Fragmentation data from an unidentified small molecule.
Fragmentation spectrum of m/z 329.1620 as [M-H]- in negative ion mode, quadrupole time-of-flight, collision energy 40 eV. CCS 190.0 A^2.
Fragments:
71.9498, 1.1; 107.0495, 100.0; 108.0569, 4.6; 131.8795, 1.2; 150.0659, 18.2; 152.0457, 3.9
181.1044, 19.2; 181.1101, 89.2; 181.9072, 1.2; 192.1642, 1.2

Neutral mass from [M-H]-: 329.1620 + 1.0073 = 330.1693 Da.
Got 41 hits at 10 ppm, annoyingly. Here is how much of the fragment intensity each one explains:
C17H22N4O3 +0.3 ppm, 99%
C14H23FN4O4 -3.2 ppm, 99%
C13H26N6S2 +9.8 ppm, 99%
Fragment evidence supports C17H22N4O3 and C13H26N6S2 equally; accepted formula C17H22N4O3 at +0.3 ppm with RDBE 9.
Assigned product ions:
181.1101 C8H13N4O-, loss of C9H8O2
150.0659 C7H8N3O-, loss of C10H13NO2
108.0569 C5H6N3-, loss of C12H15NO3
107.0495 C7H7O-, loss of C10H14N4O2
Answer: C17H22N4O3, Cc1ccccc1OCC(=O)N(C)CC1OCCC1c1ncn[nH]1
